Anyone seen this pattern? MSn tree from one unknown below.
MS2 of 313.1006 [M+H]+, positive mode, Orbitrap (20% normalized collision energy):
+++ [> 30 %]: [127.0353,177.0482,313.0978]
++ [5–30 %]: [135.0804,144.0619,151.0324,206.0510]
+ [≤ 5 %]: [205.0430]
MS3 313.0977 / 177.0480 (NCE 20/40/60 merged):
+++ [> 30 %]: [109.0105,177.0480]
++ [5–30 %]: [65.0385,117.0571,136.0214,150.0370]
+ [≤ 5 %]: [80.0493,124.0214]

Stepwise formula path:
C17H17N2O2S+, minus C8H8O2 gives C9H9N2S+
Question: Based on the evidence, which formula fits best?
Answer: C17H16N2O2S
Question: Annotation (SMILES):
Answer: Cc1ccccc1OC(C)C(=O)Nc1nc2ccccc2s1
